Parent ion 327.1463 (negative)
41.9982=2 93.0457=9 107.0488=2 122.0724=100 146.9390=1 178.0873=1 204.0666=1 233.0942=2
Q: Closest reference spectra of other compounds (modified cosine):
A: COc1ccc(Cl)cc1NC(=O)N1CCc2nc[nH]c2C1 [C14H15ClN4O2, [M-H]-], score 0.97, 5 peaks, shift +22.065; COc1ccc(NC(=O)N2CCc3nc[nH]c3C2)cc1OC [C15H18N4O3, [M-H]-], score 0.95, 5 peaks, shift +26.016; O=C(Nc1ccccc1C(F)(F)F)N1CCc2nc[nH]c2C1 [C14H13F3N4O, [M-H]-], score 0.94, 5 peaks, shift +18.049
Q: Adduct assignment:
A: [M-H]-
Q: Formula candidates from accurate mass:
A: C17H20N4O3 (+0.1 ppm), C9H22ClFN8O2 (-0.8 ppm), C11H26Cl2N6O (-2.9 ppm), C14H21FN4O4 (-3.4 ppm); 24 CHNOPSFCl formulas within 5 ppm
Q: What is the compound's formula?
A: C17H20N4O3
Q: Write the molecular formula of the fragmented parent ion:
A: C17H19N4O3-
Q: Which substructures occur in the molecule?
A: ester, urea, benzene ring, imidazole
Q: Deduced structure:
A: CCOC(=O)Cc1ccc(NC(=O)N2CCc3nc[nH]c3C2)cc1
Q: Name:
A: ETHYL 2-[4-({1H,4H,5H,6H,7H-IMIDAZO[4,5-C]PYRIDINE-5-CARBONYL}AMINO)PHENYL]ACETATE
Q: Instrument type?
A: Orbitrap ID-X
Q: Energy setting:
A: NCE 30
